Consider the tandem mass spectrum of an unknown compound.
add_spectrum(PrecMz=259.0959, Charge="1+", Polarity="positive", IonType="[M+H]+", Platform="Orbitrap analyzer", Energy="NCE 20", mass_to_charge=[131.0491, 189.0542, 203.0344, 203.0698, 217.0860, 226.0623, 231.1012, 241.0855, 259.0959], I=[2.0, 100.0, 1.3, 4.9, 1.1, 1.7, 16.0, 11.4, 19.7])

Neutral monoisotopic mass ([M+H]+): 259.0959 - 1.0073 = 258.0886 Da
Only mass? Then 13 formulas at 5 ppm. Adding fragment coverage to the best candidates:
C15H14O4 -2.3 ppm, 99%
C6H16FN4O4P -2.7 ppm, 99%
C7H16ClFN4O3 -3.4 ppm, 99%
Rather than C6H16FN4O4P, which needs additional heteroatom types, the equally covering C15H14O4 is selected (-2.3 ppm, RDBE 9).
Consistent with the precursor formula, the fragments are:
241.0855 C15H13O3+, loss of water (H2O)
231.1012 C14H15O3+, loss of carbon monoxide (CO)
203.0698 C12H11O3+, loss of C3H4O
189.0542 C11H9O3+, loss of C4H6O
Fragment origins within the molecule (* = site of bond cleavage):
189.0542 *Cc1c(OC)ccc2ccc(=O)oc12
What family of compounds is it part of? Phenylpropanoids and polyketides / Coumarins and derivatives
Known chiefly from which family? Rutaceae
Pretty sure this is Murrayone, C15H14O4, SMILES C=C(C)C(=O)Cc1c(OC)ccc2ccc(=O)oc12.
